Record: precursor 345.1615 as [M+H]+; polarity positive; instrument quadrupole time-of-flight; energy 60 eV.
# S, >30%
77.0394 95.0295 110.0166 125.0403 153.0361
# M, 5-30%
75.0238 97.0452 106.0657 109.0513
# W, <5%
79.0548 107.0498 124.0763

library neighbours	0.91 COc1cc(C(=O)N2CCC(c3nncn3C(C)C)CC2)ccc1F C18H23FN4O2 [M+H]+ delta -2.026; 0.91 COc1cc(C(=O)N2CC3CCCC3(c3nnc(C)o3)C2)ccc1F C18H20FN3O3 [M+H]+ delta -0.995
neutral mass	344.1536
candidate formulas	C19H21FN2O3 (+1.8 ppm), C9H19F3N8O3 (+2.9 ppm), C19H21F5 (-6.2 ppm), C14H19F3N6O (-8.8 ppm); 62 CHNOPSFCl formulas within 10 ppm
formula	C19H21FN2O3
fragments	153.0361 C8H6FO2+, 125.0403 C7H6FO+, 95.0295 C6H4F+
groups	amide, methoxy, benzene ring, aryl fluoride
smiles	COc1cc(C(=O)Nc2cc(NC(=O)C(C)C)ccc2C)ccc1F
